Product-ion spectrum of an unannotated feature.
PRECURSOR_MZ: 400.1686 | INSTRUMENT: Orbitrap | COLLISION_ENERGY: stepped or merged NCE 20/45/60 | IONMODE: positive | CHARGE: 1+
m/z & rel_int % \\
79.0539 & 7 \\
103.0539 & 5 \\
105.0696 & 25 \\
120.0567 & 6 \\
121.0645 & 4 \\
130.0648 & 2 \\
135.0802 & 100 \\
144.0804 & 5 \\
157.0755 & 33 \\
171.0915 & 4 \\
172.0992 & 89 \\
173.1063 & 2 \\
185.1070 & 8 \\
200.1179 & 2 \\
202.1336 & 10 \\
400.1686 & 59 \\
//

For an [M+H]+ ion, the uncharged species has mass 400.1686 - 1.0073 = 399.1613 Da.
Mass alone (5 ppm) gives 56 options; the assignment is C21H25N3O3S, error -0.8 ppm, RDBE 11.
Observed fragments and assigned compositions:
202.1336 C12H16N3+, loss of C9H10O3S
185.1070 C12H13N2+, loss of C9H13NO3S
172.0992 C11H12N2+, loss of C10H14NO3S
157.0755 C10H9N2+, loss of C11H17NO3S
135.0802 C9H11O+, loss of C12H15N3O2S
121.0645 C8H9O+, loss of C13H17N3O2S; methoxybenzyl
105.0696 C8H9+, loss of C13H17N3O3S
103.0539 C8H7+, loss of C13H19N3O3S
79.0539 C6H7+, loss of C15H19N3O3S
Fragment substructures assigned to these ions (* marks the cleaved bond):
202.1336 *NCCc1ccc(-c2ccnn2C)cc1
185.1070 *CCc1ccc(-c2ccnn2C)cc1
172.0992 *Cc1ccc(-c2ccnn2C)cc1
157.0755 *c1ccc(-c2ccnn2C)cc1
Assigned: 2-(4-methoxyphenyl)-N-{2-[4-(1-methyl-1H-pyrazol-5-yl)phenyl]ethyl}ethane-1-sulfonamide / C21H25N3O3S / COc1ccc(CCS(=O)(=O)NCCc2ccc(-c3ccnn3C)cc2)cc1
